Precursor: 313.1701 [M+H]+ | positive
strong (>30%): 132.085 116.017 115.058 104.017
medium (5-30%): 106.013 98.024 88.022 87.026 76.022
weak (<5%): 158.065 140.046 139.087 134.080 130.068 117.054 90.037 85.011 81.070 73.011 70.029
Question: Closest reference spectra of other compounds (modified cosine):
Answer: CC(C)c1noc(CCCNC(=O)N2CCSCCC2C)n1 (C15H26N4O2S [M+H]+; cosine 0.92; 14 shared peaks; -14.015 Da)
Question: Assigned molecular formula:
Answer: C14H24N4O2S
Question: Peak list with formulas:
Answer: 116.017 C4H6NOS+; 115.058 C6H11S+; 104.017 C3H6NOS+
Question: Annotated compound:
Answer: 5-methyl-N-{2-[3-(propan-2-yl)-1,2,4-oxadiazol-5-yl]ethyl}-1,4-thiazepane-4-carboxamide
Question: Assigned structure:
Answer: CC(C)c1noc(CCNC(=O)N2CCSCCC2C)n1
Question: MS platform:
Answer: Bruker timsTOF Pro 2
Question: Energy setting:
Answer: 40 eV
Question: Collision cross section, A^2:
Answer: 172.6
